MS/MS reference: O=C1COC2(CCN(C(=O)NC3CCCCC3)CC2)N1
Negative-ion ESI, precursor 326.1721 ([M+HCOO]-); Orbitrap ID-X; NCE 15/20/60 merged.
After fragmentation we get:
Product m/z | height | Annotation
:-: | :-: | :-:
280.166 | 1.00 | C14H22N3O3-
155.082 | 0.70 | C7H11N2O2-
44.998 | 0.65 | 
96.045 | 0.23 | C5H6NO-
68.050 | 0.12 | C4H6N-
126.056 | 0.10 | C6H8NO2-
97.077 | 0.04 | C5H9N2-
108.045 | 0.03 | C6H6NO-
